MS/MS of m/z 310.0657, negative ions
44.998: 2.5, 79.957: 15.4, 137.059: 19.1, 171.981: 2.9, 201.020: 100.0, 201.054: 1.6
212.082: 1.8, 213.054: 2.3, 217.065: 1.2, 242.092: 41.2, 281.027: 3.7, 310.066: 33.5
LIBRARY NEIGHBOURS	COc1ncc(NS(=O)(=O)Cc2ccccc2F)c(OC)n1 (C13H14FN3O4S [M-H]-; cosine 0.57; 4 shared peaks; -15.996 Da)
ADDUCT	[M-H]-
CANDIDATE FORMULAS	C8H14F5N3O2S (+0.9 ppm), C13H17ClF3NS (+2.4 ppm), C13H14FN3O3S (-3.3 ppm); 29 CHNOPSFCl formulas within 5 ppm
FORMULA	C13H14FN3O3S
PRECURSOR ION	C13H13FN3O3S-
FRAGMENTS	201.020 C6H7N3O3S-, 137.059 C6H7N3O-, 79.957 O3S-
SMILES	c1ccc(F)c(CS(=O)(=O)Nc2cnc(OCC)nc2)c1
INSTRUMENT	Orbitrap ID-X
COLLISION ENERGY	NCE 30
